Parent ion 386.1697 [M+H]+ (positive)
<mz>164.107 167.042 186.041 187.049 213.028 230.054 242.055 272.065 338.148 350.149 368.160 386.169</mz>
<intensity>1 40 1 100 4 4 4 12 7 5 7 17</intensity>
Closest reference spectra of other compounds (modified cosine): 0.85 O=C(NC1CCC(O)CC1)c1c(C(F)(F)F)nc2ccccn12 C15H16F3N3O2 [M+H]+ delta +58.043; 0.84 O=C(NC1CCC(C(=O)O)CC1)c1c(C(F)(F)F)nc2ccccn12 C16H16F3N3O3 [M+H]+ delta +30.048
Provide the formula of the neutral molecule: C18H22F3N3O3
What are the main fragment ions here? 368.160 C18H21F3N3O2+, 338.148 C17H19F3N3O+, 272.065 C11H9F3N3O2+, 187.049 C8H6F3N2+, 167.042 C8H5F2N2+
Can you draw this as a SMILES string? O=C(NC(CO)C(O)C1CCCCC1)c1c(C(F)(F)F)nc2ccccn12
Which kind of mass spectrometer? Bruker timsTOF Pro 2
CE: 40 eV
Collision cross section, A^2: 188.0
